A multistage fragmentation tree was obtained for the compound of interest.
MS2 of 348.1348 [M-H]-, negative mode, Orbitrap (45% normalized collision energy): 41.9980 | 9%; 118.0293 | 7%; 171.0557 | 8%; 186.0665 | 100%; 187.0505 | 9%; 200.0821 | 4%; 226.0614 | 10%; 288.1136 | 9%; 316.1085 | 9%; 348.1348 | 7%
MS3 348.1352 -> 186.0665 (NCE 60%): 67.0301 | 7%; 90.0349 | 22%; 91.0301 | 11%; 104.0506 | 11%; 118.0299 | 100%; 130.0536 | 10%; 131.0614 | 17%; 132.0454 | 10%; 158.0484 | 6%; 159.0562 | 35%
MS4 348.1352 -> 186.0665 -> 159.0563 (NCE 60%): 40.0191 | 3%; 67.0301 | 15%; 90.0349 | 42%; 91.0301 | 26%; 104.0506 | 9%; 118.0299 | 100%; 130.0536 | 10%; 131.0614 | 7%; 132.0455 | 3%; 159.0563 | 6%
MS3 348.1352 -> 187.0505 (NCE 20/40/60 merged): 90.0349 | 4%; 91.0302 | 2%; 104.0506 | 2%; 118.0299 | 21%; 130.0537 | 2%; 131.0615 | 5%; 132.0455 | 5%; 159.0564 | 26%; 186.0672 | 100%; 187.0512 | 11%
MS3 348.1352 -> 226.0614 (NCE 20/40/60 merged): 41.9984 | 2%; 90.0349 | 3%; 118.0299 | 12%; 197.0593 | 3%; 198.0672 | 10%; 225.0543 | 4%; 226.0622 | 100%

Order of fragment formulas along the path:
C20H18N3O3- -(C10H10O2)-> C10H8N3O- -(CHN)-> C9H7N2O-
C20H18N3O3- -(C8H10O)-> C12H8N3O2-
Q: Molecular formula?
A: C20H19N3O3
Q: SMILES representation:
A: COc1ccccc1CCC(=O)Nc1cnc(-c2cccc(O)c2)nc1
